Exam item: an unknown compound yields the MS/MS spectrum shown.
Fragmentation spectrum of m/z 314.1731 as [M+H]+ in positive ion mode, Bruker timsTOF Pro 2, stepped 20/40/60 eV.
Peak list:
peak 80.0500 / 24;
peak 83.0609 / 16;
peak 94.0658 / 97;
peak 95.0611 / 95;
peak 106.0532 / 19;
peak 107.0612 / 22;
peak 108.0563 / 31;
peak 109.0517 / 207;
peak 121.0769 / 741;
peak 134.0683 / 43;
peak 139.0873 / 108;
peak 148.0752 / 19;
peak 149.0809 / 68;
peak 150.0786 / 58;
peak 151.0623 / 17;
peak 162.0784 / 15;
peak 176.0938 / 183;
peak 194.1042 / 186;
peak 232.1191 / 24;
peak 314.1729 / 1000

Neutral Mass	313.1651
Precursor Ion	C15H20N7O+
Fragments	194.1042 C8H12N5O+, 176.0938 C8H10N5+, 139.0873 C7H11N2O+, 121.0769 C7H9N2+, 94.0658 C6H8N+
Formula	C15H19N7O
Rdbe	10
Groups	morpholine, pyrazole, pyrimidine
Smiles	n1(CC2CN(c3cc(C)nc4ncnn34)CCO2)cc(C)cn1
